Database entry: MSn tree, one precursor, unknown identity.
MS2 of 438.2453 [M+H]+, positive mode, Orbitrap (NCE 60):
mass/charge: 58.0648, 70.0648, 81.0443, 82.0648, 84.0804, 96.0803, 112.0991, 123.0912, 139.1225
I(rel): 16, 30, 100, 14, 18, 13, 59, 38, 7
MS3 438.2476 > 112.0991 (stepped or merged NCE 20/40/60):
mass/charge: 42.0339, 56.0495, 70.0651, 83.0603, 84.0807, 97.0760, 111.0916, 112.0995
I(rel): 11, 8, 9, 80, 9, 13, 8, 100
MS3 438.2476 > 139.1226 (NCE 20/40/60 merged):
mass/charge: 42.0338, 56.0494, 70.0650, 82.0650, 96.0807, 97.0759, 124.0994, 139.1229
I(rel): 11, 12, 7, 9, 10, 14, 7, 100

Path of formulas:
C22H31F3N5O+ -(C16H19F3N3O)-> C6H12N2+
C22H31F3N5O+ -(C14H16F3N3O)-> C8H15N2+
Question: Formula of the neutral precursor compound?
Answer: C22H30F3N5O
Question: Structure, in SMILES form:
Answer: c1(C(F)(F)F)ccccc1NC(=O)C(C)N1CCCN(Cc2nccn2C(C)C)CC1
